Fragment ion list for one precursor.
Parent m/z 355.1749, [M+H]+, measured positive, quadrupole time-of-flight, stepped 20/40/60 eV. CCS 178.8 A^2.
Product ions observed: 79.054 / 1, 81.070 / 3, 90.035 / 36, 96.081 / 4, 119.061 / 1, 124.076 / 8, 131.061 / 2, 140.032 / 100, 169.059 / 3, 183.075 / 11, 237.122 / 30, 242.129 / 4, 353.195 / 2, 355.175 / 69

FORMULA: C17H21F3N4O
SMILES: CN(CC(F)(F)F)C(=O)N1CCCC(Cn2cnc3ccccc32)C1
NAME: 3-[(1H-1,3-benzodiazol-1-yl)methyl]-N-methyl-N-(2,2,2-trifluoroethyl)piperidine-1-carboxamide
